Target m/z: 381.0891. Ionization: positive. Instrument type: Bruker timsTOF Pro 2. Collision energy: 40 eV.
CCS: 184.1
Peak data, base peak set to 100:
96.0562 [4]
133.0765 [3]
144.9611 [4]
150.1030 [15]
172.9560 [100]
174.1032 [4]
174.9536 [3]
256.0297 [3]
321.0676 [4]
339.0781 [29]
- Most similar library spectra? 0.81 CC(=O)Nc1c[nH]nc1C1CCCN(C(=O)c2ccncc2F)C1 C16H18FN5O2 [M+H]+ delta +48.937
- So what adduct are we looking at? [M+H]+
- Formula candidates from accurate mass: C18H18FO6P (-1.8 ppm), C17H18Cl2N4O2 (+3.0 ppm), C20H16ClF3O2 (+7.2 ppm), C17H23ClF2OS2 (-7.5 ppm); 179 CHNOPSFCl formulas within 10 ppm
- Give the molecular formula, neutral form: C17H18Cl2N4O2
- Major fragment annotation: 339.0781 C15H17Cl2N4O+, 172.9560 C7H3Cl2O+, 150.1030 C8H12N3+, 144.9611 C6H3Cl2+, 96.0562 C4H6N3+
- Propose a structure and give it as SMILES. CC(=O)Nc1c[nH]nc1C1CCCN(C(=O)c2cc(Cl)ccc2Cl)C1
